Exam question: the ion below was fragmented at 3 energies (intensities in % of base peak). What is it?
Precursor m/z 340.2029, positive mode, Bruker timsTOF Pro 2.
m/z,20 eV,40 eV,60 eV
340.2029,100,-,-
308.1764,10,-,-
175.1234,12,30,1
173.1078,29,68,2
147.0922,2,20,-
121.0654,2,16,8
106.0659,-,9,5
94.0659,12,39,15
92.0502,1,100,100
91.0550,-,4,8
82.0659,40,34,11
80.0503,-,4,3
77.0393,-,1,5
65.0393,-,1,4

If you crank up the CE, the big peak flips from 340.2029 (C20H26N3O2+) to 92.0502 (C6H6N+).
Adduct: [M+H]+
Fragments: 308.1764 C19H22N3O+; 175.1234 C11H15N2+; 173.1078 C11H13N2+; 147.0922 C9H11N2+; 121.0654 C8H9O+; 94.0659 C6H8N+; 92.0502 C6H6N+; 82.0659 C5H8N+
Formula: C20H25N3O2
Name: (2R)-2-methoxy-2-phenyl-N-{1-[(pyridin-3-yl)methyl]piperidin-4-yl}acetamide
Smiles: c1ccc(C(OC)C(=O)NC2CCN(Cc3cccnc3)CC2)cc1
